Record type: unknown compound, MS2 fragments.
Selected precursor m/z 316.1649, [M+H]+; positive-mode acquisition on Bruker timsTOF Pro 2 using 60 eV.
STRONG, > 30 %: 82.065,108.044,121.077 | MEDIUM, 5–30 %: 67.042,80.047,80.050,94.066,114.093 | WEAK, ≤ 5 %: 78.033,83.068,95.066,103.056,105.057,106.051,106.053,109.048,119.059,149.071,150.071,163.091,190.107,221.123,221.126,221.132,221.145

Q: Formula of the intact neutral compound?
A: C17H21N3O3
Q: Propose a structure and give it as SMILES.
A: COC1CC(COc2cccnc2)N(C(=O)c2[nH]ccc2C)C1
